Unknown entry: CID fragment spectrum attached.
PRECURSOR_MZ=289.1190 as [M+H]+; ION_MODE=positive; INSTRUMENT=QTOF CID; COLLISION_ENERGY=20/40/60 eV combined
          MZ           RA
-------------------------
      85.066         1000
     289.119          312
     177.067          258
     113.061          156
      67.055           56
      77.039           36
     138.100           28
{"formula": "C15H16N2O4", "smiles": "COC(=O)c1ccc(-c2noc(C3CCOCC3)n2)cc1"}
